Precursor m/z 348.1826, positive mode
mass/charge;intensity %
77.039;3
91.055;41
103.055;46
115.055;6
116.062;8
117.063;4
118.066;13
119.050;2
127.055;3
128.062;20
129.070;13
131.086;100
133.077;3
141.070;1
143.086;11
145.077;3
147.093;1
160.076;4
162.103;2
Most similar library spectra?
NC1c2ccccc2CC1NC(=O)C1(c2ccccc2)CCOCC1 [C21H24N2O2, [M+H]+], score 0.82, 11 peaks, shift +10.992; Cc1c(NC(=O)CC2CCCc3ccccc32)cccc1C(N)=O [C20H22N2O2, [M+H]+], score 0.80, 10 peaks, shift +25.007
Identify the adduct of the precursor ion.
[M+H]+
Neutral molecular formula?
C20H21N5O
Structure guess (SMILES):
Cc1ccc(-c2nnn(CC(=O)NCC3(c4ccccc4)CC3)n2)cc1
Instrument:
Bruker timsTOF Pro 2
Energy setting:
40 eV
CCS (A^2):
193.4
